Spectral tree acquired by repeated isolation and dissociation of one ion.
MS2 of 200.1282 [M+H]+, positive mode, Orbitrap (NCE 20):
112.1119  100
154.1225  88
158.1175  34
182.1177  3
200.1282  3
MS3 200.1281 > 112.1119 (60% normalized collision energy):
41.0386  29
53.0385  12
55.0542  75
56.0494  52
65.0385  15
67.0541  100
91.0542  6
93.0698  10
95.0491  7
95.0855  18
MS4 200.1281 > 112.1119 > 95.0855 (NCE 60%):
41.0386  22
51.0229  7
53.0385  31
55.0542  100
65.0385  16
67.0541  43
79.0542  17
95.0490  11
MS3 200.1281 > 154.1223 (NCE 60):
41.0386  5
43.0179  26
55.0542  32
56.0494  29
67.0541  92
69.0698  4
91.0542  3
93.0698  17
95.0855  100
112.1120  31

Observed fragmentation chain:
C10H18NO3+ -(C3H4O3)-> C7H14N+ -(H3N)-> C7H11+
C10H18NO3+ -(CH2O2)-> C9H16NO+
Formula: C10H17NO3
Class: Organic acids and derivatives / Carboxylic acids and derivatives
Smiles: CC(=O)NC1(C(=O)O)CCC(C)CC1
